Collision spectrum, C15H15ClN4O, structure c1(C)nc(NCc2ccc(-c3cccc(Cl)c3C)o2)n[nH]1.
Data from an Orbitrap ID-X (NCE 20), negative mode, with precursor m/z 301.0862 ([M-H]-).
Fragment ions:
30-100%: 301.0853 | 5-30%: 96.0436, 123.0669, 125.0161, 167.0263, 175.0617
